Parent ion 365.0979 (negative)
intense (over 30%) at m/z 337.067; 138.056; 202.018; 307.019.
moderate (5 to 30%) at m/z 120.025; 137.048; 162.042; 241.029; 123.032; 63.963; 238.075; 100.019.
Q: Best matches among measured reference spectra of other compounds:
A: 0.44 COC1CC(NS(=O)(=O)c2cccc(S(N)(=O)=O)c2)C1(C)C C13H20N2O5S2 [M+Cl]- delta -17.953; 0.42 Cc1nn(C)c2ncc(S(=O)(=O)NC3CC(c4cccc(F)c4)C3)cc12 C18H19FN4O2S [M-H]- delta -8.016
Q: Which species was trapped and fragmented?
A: [M-H]-
Q: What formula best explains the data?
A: C17H19FN2O4S
Q: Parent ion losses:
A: C2H4 (ethylene) to 337.067
Q: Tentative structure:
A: O=S(=O)(NC1(c2ccc(F)cc2)CCC1)c1cc(C(=O)OC)n(C)c1
Q: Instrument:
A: Bruker timsTOF Pro 2
Q: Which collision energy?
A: 40 eV
Q: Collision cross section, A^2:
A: 180.1
